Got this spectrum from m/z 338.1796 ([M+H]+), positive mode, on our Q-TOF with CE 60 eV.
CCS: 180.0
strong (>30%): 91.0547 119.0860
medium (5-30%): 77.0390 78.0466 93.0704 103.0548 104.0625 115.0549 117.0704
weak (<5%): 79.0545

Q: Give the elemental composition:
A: C18H27NO3S
Q: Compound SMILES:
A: CCc1cccc(CN(CC2CCCO2)C2CCS(=O)(=O)C2)c1
